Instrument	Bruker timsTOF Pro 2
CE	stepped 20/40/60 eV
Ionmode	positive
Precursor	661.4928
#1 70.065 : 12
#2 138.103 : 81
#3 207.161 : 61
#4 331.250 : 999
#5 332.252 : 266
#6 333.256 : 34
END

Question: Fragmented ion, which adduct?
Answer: [2M+H]+
Question: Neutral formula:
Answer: C19H30N4O
Question: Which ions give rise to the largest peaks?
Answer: 331.250 C19H31N4O+; 207.161 C11H19N4+; 138.103 C7H12N3+
Question: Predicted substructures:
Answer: amide; pyrrolidine
Question: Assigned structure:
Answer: O=C(CCC1CCCC1)N1CCCC1c1nnc2n1CCCCC2
